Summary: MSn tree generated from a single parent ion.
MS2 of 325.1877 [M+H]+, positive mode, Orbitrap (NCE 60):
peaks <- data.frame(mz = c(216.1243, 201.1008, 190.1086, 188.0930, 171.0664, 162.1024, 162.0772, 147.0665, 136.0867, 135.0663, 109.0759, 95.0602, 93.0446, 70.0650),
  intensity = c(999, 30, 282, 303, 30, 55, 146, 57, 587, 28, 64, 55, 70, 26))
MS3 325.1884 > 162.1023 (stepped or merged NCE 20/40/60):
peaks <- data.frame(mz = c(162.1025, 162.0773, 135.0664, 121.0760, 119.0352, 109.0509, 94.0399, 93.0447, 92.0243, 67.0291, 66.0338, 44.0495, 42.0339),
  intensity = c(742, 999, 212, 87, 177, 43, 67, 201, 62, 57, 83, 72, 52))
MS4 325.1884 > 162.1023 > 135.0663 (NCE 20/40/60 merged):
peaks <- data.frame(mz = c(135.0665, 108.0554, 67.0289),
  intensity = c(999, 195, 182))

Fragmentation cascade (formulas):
C16H21N8+ -(C7H9N5)-> C9H12N3+
{"formula": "C16H20N8", "smiles": "c1nc(N2CCN(c3ccnc(C)n3)CC2)c2ncn(CC)c2n1", "name": "9-ethyl-6-[4-(2-methylpyrimidin-4-yl)piperazin-1-yl]-9H-purine"}
